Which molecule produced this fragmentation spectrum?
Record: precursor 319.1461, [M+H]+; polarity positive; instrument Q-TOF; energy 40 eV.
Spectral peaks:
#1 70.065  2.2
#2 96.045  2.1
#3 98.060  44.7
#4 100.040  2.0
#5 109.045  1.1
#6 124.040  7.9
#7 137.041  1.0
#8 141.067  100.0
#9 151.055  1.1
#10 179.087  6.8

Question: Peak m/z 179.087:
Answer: C11H12FO+
Question: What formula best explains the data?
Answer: C17H19FN2O3
Question: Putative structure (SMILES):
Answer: C1(C)(C)CC(NC(=O)c2oc(C)nc2C)c2ccc(F)cc2O1
